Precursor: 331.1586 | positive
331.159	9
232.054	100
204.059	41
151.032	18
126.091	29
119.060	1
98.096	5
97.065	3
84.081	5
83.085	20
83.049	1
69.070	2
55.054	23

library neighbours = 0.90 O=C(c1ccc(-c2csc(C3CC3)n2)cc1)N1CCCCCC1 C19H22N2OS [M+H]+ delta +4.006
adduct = [M+H]+
formula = C17H22N4OS
precursor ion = C17H23N4OS+
fragments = 232.054 C11H10N3OS+, 204.059 C10H10N3S+, 126.091 C7H12NO+
smiles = Cc1ccnc(Nc2nc(C)c(C(=O)N3CCC(C)CC3)s2)c1
name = 4-METHYL-N-[4-METHYL-5-(4-METHYLPIPERIDINE-1-CARBONYL)-1,3-THIAZOL-2-YL]PYRIDIN-2-AMINE
instrument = Orbitrap ID-X
collision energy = 45% (normalized)
